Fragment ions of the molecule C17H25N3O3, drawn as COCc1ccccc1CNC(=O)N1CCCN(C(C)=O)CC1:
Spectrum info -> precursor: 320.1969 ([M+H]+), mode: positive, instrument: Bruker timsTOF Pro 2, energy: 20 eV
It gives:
105.0704|4
127.0871|22
143.1183|15
146.0606|25
169.0978|17
246.1611|11
288.1711|100
320.1980|9
